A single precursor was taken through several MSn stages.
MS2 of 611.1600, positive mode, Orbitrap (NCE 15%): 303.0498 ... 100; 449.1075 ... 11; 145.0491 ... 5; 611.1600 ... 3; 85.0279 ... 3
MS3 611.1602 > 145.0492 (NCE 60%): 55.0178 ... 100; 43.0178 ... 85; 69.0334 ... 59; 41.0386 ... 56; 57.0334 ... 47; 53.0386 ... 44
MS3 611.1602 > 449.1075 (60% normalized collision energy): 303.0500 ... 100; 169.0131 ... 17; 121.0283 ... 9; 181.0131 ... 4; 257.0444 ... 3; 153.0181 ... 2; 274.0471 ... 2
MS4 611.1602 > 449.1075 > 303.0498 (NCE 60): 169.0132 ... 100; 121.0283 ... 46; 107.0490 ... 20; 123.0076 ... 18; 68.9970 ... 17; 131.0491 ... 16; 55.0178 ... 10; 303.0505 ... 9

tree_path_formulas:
C27H31O16+ -(C21H22O12)-> C6H9O4+
C27H31O16+ -(C6H10O5)-> C21H21O11+ -(C6H10O4)-> C15H11O7+
Adduct: [M+H]+
Formula: C27H30O16
Smiles: CC1OC(Oc2cc(O)c3c(=O)c(O)c(-c4ccc(O)cc4)oc3c2O)C(O)C(OC2OC(CO)C(O)C(O)C2O)C1O
Name: Rhodiosin
Main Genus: Rhodiola
